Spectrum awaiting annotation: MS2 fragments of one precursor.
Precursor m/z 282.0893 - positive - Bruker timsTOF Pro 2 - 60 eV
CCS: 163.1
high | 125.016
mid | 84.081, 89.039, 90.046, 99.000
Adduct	[M+H]+
Neutral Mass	281.0819
Formula	C14H16ClNO3
Smiles	CC(C(=O)O)N(C(=O)Cc1ccc(Cl)cc1)C1CC1
